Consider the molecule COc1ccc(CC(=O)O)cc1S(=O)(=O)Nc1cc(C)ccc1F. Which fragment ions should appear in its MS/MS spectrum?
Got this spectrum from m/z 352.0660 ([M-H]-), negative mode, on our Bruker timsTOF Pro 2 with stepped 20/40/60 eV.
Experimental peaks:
mz,intensity
65.001,3
77.039,3
90.047,3
105.034,31
119.049,29
121.028,3
124.057,14
168.996,39
184.020,18
192.082,7
214.101,4
256.043,3
257.056,5
277.058,63
293.052,100
308.078,74
309.074,9
CCS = 183.0
